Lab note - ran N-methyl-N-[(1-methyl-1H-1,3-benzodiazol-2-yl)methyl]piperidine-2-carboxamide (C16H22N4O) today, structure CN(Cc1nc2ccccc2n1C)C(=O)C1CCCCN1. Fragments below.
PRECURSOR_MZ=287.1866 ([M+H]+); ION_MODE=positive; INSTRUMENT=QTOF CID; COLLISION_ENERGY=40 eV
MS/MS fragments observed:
84.081:37 133.077:21 145.077:100 176.119:9
